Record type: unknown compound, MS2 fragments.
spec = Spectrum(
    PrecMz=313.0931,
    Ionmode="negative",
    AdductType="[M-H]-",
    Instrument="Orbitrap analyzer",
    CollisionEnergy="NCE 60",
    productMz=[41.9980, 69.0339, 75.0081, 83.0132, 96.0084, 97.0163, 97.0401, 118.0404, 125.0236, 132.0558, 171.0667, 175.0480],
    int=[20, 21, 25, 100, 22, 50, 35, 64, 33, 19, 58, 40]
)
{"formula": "C15H14N4O4", "smiles": "Cc1cc(=O)c(OCC(=O)NCc2nnc3ccccn23)co1", "name": "2-[(6-methyl-4-oxo-4H-pyran-3-yl)oxy]-N-([1,2,4]triazolo[4,3-a]pyridin-3-ylmethyl)acetamide"}
